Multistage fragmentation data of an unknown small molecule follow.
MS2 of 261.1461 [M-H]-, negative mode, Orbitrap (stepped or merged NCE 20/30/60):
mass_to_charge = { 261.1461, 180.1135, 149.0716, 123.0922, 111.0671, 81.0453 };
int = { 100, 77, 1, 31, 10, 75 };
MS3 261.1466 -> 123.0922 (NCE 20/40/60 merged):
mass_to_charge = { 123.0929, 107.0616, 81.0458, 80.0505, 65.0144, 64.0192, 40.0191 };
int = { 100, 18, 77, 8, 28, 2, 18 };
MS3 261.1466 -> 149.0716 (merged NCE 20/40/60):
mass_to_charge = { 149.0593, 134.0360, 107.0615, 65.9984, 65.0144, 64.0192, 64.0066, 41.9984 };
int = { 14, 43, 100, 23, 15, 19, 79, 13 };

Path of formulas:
C12H17N6O- -(C5H6N4O)-> C7H11N2-
C12H17N6O- -(C4H8N4)-> C8H9N2O-
Predicted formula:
C12H18N6O
Proposed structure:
Cc1c(C(=O)N(C)Cc2ncn[nH]2)cnn1C(C)C
